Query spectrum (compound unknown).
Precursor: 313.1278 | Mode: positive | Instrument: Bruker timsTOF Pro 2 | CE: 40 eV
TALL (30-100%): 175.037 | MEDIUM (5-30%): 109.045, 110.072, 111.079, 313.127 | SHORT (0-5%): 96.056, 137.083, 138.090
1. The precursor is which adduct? [M+H]+
2. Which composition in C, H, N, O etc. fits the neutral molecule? C14H15F3N4O
3. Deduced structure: Cc1nnc2n1CCN(Cc1ccc(OC(F)(F)F)cc1)C2
